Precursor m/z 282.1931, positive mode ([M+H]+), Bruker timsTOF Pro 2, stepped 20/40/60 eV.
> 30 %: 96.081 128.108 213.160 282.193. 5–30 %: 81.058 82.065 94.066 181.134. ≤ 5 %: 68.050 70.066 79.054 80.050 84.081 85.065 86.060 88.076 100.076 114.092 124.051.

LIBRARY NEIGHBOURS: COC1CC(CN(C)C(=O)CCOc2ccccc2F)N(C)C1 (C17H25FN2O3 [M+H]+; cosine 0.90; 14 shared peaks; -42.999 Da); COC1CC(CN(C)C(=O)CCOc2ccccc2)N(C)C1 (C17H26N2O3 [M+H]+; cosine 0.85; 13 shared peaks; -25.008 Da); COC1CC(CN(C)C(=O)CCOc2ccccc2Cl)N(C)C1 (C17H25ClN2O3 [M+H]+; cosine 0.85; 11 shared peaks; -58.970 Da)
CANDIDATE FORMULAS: C10H24FN5O3 (-1.8 ppm), C13H23N5O2 (+2.3 ppm), C11H28N3O3P (-3.6 ppm), C12H27NO6 (+7.1 ppm), C10H27N5O2S (-9.7 ppm); 7 CHNOPSFCl formulas within 10 ppm
FORMULA: C13H23N5O2
DIAGNOSTIC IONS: 70.066 = pyrrolinium (proline/pyrrolidine immonium)
SMILES: COC1CC(CN(C)C(=O)CCn2cncn2)N(C)C1
